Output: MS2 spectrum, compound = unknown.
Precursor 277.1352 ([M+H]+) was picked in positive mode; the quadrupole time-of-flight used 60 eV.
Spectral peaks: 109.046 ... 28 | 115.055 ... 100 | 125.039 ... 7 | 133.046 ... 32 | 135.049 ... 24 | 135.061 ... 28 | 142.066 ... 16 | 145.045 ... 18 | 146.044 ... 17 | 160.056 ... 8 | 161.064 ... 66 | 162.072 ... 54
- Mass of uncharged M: 276.1274
- Precursor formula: C15H18FN2O2+
- Product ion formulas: 162.072 C10H9FN+, 161.064 C10H8FN+, 133.046 C9H6F+
- Assignment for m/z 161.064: C10H8FN+
- Fragment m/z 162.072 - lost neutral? C5H9NO2
- Can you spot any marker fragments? 109.046 = fluorobenzyl
- Elemental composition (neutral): C15H17FN2O2
- How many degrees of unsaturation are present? 8
- Which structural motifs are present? amide; benzene ring; indole; aryl fluoride
- Annotation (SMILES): O=C(NCCc1c[nH]c2cc(F)ccc12)C1CCOC1
